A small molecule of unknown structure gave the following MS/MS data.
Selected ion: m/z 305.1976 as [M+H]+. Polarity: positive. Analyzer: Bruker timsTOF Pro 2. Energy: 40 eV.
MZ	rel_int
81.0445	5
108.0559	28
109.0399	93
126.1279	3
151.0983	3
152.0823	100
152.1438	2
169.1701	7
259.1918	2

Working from [M+H]+: M = 305.1976 - 1.0073 = 304.1903 Da.
12 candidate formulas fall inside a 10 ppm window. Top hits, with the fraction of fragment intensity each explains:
C16H24N4O2 +1.3 ppm, 100%
C11H25ClN8 +4.1 ppm, 86%
C9H21FN10O +6.4 ppm, 95%
C14H23F3N4 +9.3 ppm, 20%
C16H24N4O2 explains m/z 169.1701 as C10H21N2+, a fragment for which C9H21FN10O has no subformula.
Top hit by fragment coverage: C16H24N4O2 [+1.3 ppm, RDBE 7]
My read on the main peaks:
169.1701 C10H21N2+, loss of C6H4N2O2
152.0823 C7H10N3O+, loss of C9H15NO
109.0399 C5H5N2O+, loss of C11H20N2O
108.0559 C5H6N3+, loss of C11H19NO2
81.0445 C4H5N2+, loss of C12H20N2O2
These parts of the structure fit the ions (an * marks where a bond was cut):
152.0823 *CCN(*)C(=O)c1c[nH]c(C)n1
109.0399 *C(=O)c1c[nH]c(C)n1
81.0445 *c1c[nH]c(C)n1
Answer: C16H24N4O2, Cc1nc(C(=O)N2CCNC(=O)C2CC2CCCCC2)c[nH]1
